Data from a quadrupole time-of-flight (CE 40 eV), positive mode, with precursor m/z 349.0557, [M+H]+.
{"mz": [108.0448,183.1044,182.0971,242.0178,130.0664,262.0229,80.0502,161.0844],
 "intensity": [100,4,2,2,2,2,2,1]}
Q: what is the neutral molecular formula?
C16H17BrN2O2
Annotated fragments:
108.0448 C6H6NO+
Functional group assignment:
amide; benzene ring; morpholine; aryl bromide
Predicted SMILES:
Cc1[nH]ccc1C(=O)N1CCOC(c2cccc(Br)c2)C1
